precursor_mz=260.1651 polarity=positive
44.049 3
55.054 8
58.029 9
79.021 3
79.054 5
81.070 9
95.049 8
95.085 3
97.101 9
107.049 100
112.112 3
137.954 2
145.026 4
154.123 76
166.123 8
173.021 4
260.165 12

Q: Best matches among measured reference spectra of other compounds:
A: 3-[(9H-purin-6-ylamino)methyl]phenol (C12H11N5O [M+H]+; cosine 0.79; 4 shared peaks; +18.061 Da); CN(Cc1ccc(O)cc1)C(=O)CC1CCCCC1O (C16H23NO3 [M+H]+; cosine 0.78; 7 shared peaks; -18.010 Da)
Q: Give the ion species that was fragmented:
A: [M+H-H2O]+
Q: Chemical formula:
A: C16H23NO3
Q: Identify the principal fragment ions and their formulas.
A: 154.123 C9H16NO+; 107.049 C7H7O+; 81.070 C6H9+
Q: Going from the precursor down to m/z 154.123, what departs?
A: C7H6O
Q: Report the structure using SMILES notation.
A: CN(Cc1ccc(O)cc1)C(=O)CC1(O)CCCCC1
Q: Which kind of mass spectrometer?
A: Orbitrap ID-X
Q: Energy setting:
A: stepped or merged NCE 20/30/60
